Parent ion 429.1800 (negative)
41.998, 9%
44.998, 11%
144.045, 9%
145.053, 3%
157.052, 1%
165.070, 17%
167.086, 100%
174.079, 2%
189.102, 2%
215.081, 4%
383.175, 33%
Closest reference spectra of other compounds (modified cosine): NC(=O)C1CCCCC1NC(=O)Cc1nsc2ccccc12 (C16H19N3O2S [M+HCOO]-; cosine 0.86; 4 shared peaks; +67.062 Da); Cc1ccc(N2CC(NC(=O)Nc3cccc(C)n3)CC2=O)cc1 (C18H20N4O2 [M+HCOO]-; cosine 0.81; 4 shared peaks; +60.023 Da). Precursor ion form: [M+HCOO]-. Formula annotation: C25H24N2O2. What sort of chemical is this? Diphenylmethanes. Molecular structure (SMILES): c12ccc(OC)cc1c(CCNC(=O)C(c1ccccc1)c1ccccc1)c[nH]2. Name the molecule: N-[2-(5-methoxy-1H-indol-3-yl)ethyl]-2,2-diphenylacetamide. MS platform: Orbitrap ID-X, MSn scans merged into one pseudo-MS2. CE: merged NCE 15/20/40/60.
